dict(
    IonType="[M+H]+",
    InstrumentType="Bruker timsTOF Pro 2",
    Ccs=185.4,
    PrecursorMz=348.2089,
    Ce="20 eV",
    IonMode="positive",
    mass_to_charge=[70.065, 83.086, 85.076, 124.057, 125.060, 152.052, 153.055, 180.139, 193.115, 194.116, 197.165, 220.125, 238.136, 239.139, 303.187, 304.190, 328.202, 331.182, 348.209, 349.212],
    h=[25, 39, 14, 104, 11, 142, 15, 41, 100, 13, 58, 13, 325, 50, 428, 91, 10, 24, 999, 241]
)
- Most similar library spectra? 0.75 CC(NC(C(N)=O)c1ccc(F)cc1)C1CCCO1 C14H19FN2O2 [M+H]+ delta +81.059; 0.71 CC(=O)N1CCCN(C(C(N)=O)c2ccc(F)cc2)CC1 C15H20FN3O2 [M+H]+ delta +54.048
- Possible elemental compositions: C19H26FN3O2 (+2.1 ppm), C13H28F3N3O4 (-4.5 ppm), C16H27F6N (-9.1 ppm); 29 CHNOPSFCl formulas within 10 ppm
- Anyone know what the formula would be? C19H26FN3O2
- Please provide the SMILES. NC(=O)C(NC1CCN(C(=O)C2CCCCC2)C1)c1ccc(F)cc1
